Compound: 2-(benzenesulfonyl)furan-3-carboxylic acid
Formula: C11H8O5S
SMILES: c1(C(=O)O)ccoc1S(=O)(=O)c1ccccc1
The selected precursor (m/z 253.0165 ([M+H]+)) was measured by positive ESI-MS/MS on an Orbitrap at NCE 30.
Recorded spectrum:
peak 55.0177 / 9
peak 83.0124 / 8 <C4H3O2+>
peak 91.0539 / 8
peak 97.0102 / 13 <C5H5S+>
peak 123.0436 / 8
peak 125.0052 / 100 <C6H5OS+>
peak 137.0052 / 12
peak 153.0001 / 74
peak 163.0213 / 10 <C9H7OS+>
peak 235.0060 / 20 <C11H7O4S+>
peak 253.0162 / 35 <C11H9O5S+>
